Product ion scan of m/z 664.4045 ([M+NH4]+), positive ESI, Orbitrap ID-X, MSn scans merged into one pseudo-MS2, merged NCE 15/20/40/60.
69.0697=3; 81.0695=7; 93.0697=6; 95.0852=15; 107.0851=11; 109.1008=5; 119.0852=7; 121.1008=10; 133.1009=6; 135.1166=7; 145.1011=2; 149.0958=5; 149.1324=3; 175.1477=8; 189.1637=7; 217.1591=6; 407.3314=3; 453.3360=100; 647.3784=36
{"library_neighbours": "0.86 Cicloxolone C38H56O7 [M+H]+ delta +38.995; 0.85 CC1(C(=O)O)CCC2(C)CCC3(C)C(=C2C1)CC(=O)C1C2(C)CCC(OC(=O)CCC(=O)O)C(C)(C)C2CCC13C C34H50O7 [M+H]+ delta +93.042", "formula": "C36H54O10", "fragments": "647.3784 C36H55O10+, 453.3360 C30H45O3+, 189.1637 C14H21+, 175.1477 C13H19+, 121.1008 C9H13+, 107.0851 C8H11+, 95.0852 C7H11+, 81.0695 C6H9+", "rdbe": "10", "class": "Prenol lipids", "np_class": "Terpenoids / Triterpenoids", "smiles": "CC1(C(=O)O)CCC2(C)CCC3(C)C(=CC(=O)C4C5(C)CCC(OC6OC(C(=O)O)C(O)C(O)C6O)C(C)(C)C5CCC43C)C2C1", "name": "Monoglucuronylglycyrrhetinic acid"}
